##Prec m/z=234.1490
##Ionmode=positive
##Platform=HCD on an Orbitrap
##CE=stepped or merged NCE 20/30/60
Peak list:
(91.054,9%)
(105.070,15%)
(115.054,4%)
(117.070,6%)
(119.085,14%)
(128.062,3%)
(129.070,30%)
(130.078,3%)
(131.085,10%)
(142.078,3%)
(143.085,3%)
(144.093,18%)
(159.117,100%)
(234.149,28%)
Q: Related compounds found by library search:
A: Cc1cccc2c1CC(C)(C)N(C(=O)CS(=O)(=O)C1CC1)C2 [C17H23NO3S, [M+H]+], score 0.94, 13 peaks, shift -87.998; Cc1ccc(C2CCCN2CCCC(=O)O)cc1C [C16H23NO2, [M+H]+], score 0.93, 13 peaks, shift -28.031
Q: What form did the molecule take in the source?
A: [M+H]+
Q: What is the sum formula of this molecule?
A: C14H19NO2
Q: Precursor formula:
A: C14H20NO2+
Q: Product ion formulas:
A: 159.117 C12H15+; 144.093 C11H12+; 129.070 C10H9+; 119.085 C9H11+; 105.070 C8H9+
Q: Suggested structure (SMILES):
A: c1ccc(C)c(C)c1C1CCCN1CC(=O)O
